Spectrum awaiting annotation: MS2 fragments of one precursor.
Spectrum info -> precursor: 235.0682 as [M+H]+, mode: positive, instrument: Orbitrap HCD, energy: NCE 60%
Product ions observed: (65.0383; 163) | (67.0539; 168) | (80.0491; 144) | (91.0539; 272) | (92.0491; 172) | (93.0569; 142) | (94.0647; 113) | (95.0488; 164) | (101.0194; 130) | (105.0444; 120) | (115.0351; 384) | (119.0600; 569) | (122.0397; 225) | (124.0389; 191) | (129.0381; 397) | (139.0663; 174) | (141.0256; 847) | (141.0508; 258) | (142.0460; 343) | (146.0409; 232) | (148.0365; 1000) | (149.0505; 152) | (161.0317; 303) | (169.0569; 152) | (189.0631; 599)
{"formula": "C9H9F3N2O2", "smiles": "O=C(O)Cn1nc(C(F)(F)F)c2c1CCC2"}
